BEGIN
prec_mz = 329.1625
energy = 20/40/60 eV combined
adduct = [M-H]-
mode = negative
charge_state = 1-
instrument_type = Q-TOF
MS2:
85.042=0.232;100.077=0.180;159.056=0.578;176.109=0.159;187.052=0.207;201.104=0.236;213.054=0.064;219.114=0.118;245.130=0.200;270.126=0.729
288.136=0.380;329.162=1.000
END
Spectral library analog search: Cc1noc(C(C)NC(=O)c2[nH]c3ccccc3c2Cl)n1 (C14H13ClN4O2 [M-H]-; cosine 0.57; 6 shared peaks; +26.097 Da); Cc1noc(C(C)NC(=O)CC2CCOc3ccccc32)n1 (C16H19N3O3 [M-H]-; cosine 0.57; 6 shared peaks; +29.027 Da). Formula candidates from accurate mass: C17H22N4O3 (+1.8 ppm), C9H26N6O5S (+3.7 ppm), C11H23N8O2P (+4.9 ppm); 40 CHNOPSFCl formulas within 10 ppm. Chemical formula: C17H22N4O3. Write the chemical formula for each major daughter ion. 245.130 C14H17N2O2-, 201.104 C12H13N2O-, 187.052 C10H7N2O2-, 159.056 C9H7N2O-, 85.042 C3H5N2O-. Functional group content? amide; benzene ring. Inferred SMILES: Cc1noc(C(C)NC(=O)c2ccccc2NC(=O)C(C)(C)C)n1.
